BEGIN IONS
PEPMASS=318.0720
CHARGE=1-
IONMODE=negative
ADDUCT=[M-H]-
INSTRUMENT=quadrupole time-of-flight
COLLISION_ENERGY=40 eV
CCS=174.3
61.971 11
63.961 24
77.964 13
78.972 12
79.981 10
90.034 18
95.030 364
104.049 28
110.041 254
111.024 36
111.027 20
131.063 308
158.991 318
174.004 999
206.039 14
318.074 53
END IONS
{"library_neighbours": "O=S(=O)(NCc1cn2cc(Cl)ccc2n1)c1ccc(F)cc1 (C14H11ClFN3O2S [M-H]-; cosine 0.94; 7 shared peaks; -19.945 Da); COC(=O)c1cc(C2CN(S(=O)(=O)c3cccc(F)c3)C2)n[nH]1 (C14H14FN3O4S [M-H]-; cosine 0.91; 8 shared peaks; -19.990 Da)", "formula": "C15H14FN3O2S", "smiles": "Cc1cccc2nc(CNS(=O)(=O)c3ccc(F)cc3)cn12"}
